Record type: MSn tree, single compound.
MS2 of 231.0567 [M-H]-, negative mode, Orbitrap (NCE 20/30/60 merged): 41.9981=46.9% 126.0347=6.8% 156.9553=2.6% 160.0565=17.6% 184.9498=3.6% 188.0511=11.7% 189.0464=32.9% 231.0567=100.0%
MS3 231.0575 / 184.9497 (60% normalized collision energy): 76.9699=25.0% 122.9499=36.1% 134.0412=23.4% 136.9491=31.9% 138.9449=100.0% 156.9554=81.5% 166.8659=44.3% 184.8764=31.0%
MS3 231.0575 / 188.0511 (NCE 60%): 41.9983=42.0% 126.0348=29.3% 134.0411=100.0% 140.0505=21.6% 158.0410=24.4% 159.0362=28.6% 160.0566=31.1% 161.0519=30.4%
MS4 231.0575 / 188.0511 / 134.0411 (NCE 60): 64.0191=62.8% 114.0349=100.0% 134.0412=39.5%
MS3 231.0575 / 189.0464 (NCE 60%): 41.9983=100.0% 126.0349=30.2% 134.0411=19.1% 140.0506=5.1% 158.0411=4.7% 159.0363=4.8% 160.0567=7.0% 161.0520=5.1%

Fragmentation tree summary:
C12H8FN2O2-, minus CHNO gives C11H7FNO-, minus C3H2O gives C8H5FN-
C12H8FN2O2-, minus C2H2O gives C10H6FN2O-
FORMULA	C12H9FN2O2
SMILES	c1c(F)ccc2[nH]cc(C3CC(=O)NC3=O)c12
